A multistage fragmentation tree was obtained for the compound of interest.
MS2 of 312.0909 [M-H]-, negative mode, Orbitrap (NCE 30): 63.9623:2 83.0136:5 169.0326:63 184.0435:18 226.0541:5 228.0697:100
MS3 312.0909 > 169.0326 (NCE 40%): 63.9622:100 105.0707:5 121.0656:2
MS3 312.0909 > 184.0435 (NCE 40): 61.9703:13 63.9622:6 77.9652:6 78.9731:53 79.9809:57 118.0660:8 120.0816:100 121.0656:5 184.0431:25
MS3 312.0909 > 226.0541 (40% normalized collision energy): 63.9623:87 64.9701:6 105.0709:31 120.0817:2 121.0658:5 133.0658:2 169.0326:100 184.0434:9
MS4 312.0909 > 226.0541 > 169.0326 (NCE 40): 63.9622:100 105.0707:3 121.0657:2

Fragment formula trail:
C14H18NO5S- -(C6H9NO3)-> C8H9O2S-
C14H18NO5S- -(C6H8O3)-> C8H10NO2S-
C14H18NO5S- -(C4H6O2)-> C10H12NO3S- -(C2H3NO)-> C8H9O2S-
Q: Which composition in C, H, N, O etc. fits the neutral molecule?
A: C14H19NO5S
Q: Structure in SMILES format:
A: c1c(S(=O)(=O)N2CCOC(CC(=O)O)C2)ccc(C)c1C
